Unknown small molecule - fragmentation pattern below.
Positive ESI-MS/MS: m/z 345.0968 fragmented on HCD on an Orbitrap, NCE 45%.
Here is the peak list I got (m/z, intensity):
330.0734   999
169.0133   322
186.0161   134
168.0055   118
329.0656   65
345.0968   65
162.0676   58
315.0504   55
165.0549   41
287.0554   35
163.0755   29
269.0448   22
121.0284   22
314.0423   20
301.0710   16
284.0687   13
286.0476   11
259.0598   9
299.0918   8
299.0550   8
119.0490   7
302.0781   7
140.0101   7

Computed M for [M+H]+: 345.0968 - 1.0073 = 344.0895
5 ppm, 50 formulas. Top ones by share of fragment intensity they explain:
C18H16O7 -0.2 ppm, 100%
C14H12F4N4O2 -0.3 ppm, 98%
C16H18F2O4S +0.4 ppm, 99%
C13H13N8O2P -1.1 ppm, 97%
C13H17ClN4O5 +2.3 ppm, 96%
Tie-break: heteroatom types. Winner C18H16O7 (-0.2 ppm, RDBE 11); runner-up C16H18F2O4S needs more element kinds.
Diagnostic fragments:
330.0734 C17H14O7+, loss of a methyl radical (CH3)
329.0656 C17H13O7+, loss of CH4
315.0504 C16H11O7+, loss of C2H6
287.0554 C15H11O6+, loss of C3H6O
165.0549 C9H9O3+, loss of C9H8O4
NP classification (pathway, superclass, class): Shikimates and Phenylpropanoids; Flavonoids
Which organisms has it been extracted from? Chrysanthemum indicum, Artemisia argyi, Centaurea cuneifolia, Artemisia ludoviciana and others
Here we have Eupatilin, C18H16O7, whose SMILES is O(C)c1c(O)cc2oc(-c3ccc(OC)c(OC)c3)cc(=O)c2c1O.
